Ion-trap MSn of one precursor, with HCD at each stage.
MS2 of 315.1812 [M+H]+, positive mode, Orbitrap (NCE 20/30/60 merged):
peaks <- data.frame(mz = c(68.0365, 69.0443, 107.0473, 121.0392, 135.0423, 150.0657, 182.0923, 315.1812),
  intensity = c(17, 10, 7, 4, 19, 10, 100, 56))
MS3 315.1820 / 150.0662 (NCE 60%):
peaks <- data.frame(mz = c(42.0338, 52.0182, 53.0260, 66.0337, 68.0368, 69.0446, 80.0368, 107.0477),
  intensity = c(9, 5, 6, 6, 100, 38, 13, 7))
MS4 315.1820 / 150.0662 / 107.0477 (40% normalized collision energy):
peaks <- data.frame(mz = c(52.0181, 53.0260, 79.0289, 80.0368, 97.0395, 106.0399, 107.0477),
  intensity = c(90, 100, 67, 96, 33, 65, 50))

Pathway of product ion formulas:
C17H23N4O2+, minus C10H15NO gives C7H8N3O+, minus C2H3O gives C5H5N3+
FORMULA: C17H22N4O2
SMILES: C1(C)(C)CN(c2cc(OC)nc(COC)n2)C1c1cccnc1
